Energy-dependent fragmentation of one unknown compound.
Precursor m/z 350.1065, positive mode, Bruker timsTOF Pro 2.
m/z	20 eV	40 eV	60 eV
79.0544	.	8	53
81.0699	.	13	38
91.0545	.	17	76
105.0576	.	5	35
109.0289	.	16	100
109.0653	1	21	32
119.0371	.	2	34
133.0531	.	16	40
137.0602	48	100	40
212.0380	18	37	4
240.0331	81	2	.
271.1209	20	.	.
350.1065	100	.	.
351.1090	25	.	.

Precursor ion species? [M+H]+. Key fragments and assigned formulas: 271.1209 C16H17NO3+; 240.0331 C10H10NO4S+; 212.0380 C9H10NO3S+; 137.0602 C8H9O2+; 133.0531 C8H7NO+; 119.0371 C7H5NO+; 109.0653 C7H9O+; 105.0576 C7H7N+. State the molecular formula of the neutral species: C17H19NO5S. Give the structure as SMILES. CC(C)c1ccoc1C(=O)N1CCOc2ccc(S(C)(=O)=O)cc21.
